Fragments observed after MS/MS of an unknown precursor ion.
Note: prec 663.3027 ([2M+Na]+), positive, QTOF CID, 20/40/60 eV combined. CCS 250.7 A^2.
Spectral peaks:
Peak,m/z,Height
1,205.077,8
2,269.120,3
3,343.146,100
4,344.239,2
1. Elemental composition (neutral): C17H24N2O2S
2. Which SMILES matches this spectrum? Cc1nc2c(s1)CCCC2CNC(=O)C1CC12CCOCC2
3. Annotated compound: N-[(2-methyl-4,5,6,7-tetrahydro-1,3-benzothiazol-4-yl)methyl]-6-oxaspiro[2.5]octane-1-carboxamide
